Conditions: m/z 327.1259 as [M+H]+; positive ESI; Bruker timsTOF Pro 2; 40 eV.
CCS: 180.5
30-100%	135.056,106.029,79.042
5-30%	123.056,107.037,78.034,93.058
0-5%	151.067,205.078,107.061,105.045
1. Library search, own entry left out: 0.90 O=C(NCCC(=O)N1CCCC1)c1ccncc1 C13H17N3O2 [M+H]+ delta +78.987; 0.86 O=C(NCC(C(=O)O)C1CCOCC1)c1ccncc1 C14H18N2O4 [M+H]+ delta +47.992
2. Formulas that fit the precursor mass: C17H15FN4O2 (+2.2 ppm), C13H23FO6S (-4.0 ppm), C20H22S2 (+7.1 ppm), C12H24ClN2O4P (+7.4 ppm), C15H14F4N4 (+9.7 ppm); 55 CHNOPSFCl formulas within 10 ppm
3. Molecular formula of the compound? C17H15FN4O2
4. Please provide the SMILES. Cc1ccc(-c2noc(CCNC(=O)c3ccncc3)n2)cc1F
5. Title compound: N-{2-[3-(3-fluoro-4-methylphenyl)-1,2,4-oxadiazol-5-yl]ethyl}pyridine-4-carboxamide
